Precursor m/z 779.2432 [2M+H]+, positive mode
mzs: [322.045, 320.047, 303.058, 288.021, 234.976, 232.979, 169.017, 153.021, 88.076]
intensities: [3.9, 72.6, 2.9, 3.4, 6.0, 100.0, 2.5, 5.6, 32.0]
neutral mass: 389.1176
formula: C16H24ClN3O4S
smiles: CCC(C)(C)NC(=O)c1ccc(NS(=O)(=O)N2CC(OC)C2)cc1Cl
name: 2-chloro-4-{[(3-methoxyazetidin-1-yl)sulfonyl]amino}-N-(2-methylbutan-2-yl)benzamide
instrument: Bruker timsTOF Pro 2
collision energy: 60 eV
ccs: 274.2
